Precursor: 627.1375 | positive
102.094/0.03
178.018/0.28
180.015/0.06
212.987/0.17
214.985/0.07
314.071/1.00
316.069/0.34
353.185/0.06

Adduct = [2M+H]+
Formula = C15H17Cl2NO2
Precursor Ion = C30H35Cl4N2O4+
Groups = amide; benzene ring; aryl chloride
Smiles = O=C(NCC1CCOC1)C1CC1c1cccc(Cl)c1Cl
Name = 2-(2,3-dichlorophenyl)-N-[(oxolan-3-yl)methyl]cyclopropane-1-carboxamide
Instrument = Bruker timsTOF Pro 2
Collision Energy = stepped 20/40/60 eV
Ccs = 237.1
